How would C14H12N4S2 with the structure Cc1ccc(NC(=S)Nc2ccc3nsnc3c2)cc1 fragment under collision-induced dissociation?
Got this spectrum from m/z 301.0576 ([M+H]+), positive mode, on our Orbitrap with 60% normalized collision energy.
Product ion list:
91.0540,26 | 93.0571,10 | 108.0806,10 | 119.0477,16 | 123.0262,14 | 125.0167,9 | 150.0372,23 | 152.0277,100
